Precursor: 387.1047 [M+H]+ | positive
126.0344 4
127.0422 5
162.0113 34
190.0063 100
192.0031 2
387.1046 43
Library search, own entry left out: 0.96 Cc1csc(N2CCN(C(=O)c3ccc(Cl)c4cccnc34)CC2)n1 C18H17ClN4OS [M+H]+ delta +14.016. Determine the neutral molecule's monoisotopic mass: 386.0968. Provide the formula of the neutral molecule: C19H19ClN4OS. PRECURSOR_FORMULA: C19H20ClN4OS+. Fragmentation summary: 127.0422 C9H5N+, 126.0344 C9H4N+. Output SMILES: c1ccc2c(Cl)ccc(C(=O)N3CCN(c4nc(C)c(C)s4)CC3)c2n1. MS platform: Bruker timsTOF Pro 2. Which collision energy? stepped 20/40/60 eV. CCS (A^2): 182.7.
